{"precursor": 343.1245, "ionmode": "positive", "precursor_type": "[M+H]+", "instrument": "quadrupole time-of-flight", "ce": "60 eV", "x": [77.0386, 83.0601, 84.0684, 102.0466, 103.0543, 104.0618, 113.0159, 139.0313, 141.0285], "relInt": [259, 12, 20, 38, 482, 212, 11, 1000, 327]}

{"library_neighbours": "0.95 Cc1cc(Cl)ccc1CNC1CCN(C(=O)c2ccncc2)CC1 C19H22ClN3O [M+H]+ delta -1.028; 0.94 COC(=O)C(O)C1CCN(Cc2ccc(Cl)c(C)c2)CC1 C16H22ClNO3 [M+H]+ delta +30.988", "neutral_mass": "342.1169", "formula": "C16H23ClN2O2S", "smiles": "O=S1(=O)CCC(N2CCN(Cc3ccc(Cl)cc3C)CC2)C1", "name": "3-{4-[(4-chloro-2-methylphenyl)methyl]piperazin-1-yl}-1lambda6-thiolane-1,1-dione"}
